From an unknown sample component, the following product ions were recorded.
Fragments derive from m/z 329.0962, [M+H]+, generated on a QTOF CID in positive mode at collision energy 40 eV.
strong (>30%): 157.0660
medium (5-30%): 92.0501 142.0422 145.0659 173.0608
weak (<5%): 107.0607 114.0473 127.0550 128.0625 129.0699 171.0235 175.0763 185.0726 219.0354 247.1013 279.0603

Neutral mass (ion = [M+H]+): 329.0962 - 1.0073 = 328.0889 Da.
Accurate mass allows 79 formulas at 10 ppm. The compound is C17H16N2O3S (+2.3 ppm, 11 rings plus double bonds).
Identify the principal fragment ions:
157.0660 C11H9O+, loss of C6H8N2O2S
145.0659 C10H9O+, loss of C7H8N2O2S
142.0422 C10H6O+, loss of C7H11N2O2S
128.0625 C10H8+, loss of C7H9N2O3S
92.0501 C6H6N+, loss of C11H11NO3S
The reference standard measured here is 6-methoxy-N-[(pyridin-2-yl)methyl]naphthalene-2-sulfonamide, C17H16N2O3S, COc1ccc2cc(S(=O)(=O)NCc3ccccn3)ccc2c1.
